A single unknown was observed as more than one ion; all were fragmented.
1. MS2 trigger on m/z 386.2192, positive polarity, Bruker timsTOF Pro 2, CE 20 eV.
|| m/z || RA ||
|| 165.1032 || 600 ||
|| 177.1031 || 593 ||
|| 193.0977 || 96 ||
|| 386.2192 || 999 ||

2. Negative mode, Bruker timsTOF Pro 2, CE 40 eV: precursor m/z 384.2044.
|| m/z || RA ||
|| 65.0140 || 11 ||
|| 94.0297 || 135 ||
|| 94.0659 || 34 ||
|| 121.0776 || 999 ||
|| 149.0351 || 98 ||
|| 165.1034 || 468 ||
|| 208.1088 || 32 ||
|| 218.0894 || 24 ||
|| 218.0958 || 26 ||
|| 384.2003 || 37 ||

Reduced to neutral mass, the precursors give 385.2119 from 386.2192 as [M+H]+, 385.2117 from 384.2044 as [M-H]-.
From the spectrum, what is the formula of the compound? C20H27N5O3
Product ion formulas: from the [M+H]+ precursor, 193.0977 C10H13N2O2+; 177.1031 C10H13N2O+; 165.1032 C9H13N2O+
Annotated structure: CC1Cc2c(nn(C)c2C(=O)NCc2cccnc2N2CCOCC2)C(C)O1
